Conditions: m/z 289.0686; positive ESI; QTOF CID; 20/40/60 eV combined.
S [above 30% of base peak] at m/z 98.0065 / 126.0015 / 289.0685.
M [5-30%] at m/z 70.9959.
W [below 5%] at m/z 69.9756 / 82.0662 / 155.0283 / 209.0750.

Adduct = [M+H]+
Candidate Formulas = C9H17ClO8 (+0.4 ppm), C11H16N2O3S2 (+3.8 ppm), C11H16F4S2 (-5.7 ppm), C11H9ClN8 (-8.8 ppm), C12H17O4PS (+9.7 ppm); 56 CHNOPSFCl formulas within 10 ppm
Formula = C11H16N2O3S2
Smiles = Cc1cc(C(=O)N2CCC(CS(C)(=O)=O)C2)ns1
Name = 3-[3-(methanesulfonylmethyl)pyrrolidine-1-carbonyl]-5-methyl-1,2-thiazole
